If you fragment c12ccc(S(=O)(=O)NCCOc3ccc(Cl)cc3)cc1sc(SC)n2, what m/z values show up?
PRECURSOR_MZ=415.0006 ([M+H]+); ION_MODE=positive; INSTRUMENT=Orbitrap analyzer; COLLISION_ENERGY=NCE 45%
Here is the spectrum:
119.0855 49
179.9938 816 C8H6NS2+
180.9887 165 C7H5N2S2+
181.0021 134
195.0171 999
195.9888 306
196.0123 774 C8H8N2S2+
198.0042 34
208.0000 188
209.0207 21
212.9914 48
243.9555 160 C8H6NO2S3+
415.0005 42 C16H16ClN2O3S3+
